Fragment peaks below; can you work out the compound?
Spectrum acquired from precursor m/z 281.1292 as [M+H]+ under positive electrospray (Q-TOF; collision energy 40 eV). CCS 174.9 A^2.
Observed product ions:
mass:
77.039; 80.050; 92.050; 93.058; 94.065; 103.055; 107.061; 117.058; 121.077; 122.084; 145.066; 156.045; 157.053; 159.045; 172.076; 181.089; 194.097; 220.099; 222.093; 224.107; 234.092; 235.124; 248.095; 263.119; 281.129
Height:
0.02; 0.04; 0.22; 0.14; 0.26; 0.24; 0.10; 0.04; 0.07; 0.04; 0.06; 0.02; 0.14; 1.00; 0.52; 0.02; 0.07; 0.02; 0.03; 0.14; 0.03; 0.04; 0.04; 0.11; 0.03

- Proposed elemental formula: C17H16N2O2
- 2D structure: c12ccc(C)cc1cc(C(=O)N(C)Cc1cccnc1)o2
- Name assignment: N,5-dimethyl-N-[(pyridin-3-yl)methyl]-1-benzofuran-2-carboxamide
